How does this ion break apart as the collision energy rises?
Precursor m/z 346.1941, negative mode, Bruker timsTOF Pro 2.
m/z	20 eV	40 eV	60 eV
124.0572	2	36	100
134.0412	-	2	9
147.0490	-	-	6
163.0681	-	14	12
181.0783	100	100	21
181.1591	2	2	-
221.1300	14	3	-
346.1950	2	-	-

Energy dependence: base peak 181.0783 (C9H10FN2O-) at low CE -> 124.0572 (C7H7FN-) at high CE.
Ion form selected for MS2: [M-H]-
Molecular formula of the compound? C19H26FN3O2
Structure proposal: c1cc(F)cc(NC(=O)CNC(=O)NC(C)C2CC3CCC2C3)c1C
